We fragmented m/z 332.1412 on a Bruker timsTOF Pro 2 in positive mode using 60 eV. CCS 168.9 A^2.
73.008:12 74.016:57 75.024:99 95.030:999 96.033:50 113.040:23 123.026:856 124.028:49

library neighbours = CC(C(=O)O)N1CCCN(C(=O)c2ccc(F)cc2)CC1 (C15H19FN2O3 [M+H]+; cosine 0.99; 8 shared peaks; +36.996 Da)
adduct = [M+H]+
formula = C17H18FN3O3
fragments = 123.026 C7H4FO+; 95.030 C6H4F+
groups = amide; benzene ring; aryl fluoride
smiles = O=C(Cc1ccon1)N1CCCN(C(=O)c2ccc(F)cc2)CC1
